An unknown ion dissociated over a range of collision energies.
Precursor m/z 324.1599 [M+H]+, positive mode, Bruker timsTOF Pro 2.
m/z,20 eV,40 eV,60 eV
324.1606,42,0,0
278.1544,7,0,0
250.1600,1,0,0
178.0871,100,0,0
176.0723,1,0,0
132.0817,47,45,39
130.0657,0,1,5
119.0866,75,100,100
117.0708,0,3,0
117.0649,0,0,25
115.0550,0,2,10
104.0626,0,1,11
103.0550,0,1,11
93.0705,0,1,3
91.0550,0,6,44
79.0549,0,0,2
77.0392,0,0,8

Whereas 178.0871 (C10H12NO2+) is the most intense fragment under gentle conditions, 119.0866 (C9H11+) prevails under harsh ones.
1. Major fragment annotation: 178.0871 C10H12NO2+; 132.0817 C9H10N+; 119.0866 C9H11+; 115.0550 C9H7+; 104.0626 C8H8+; 103.0550 C8H7+; 91.0550 C7H7+
2. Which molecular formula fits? C20H21NO3
3. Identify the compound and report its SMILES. Cc1ccc(C)c(CC(=O)N2CCC(C(=O)O)c3ccccc32)c1
4. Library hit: 1-[2-(2,5-dimethylphenyl)acetyl]-1,2,3,4-tetrahydroquinoline-4-carboxylic acid
